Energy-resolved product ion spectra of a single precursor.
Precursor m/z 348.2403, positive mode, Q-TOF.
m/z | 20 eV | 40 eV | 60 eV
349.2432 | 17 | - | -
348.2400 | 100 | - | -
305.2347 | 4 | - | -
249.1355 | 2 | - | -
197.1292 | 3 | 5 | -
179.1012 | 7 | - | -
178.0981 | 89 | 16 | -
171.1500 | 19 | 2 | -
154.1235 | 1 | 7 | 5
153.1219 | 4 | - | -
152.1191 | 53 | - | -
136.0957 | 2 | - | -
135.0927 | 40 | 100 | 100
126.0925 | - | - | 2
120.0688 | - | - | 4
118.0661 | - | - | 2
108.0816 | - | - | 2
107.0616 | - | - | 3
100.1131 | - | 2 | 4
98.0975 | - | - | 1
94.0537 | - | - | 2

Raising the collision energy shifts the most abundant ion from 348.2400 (C18H30N5O2+) to 135.0927 (C8H11N2+).
Q: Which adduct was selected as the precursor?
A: [M+H]+
Q: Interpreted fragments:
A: 178.0981 C9H12N3O+, 171.1500 C9H19N2O+, 152.1191 C8H14N3+, 135.0927 C8H11N2+
Q: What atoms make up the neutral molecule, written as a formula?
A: C18H29N5O2
Q: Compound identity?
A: 1-[3-(azepan-1-yl)-3-oxopropyl]-3-({5H,6H,7H,8H-imidazo[1,2-a]pyridin-2-yl}methyl)urea
Q: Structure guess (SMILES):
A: O=C(NCCC(=O)N1CCCCCC1)NCc1cn2c(n1)CCCC2
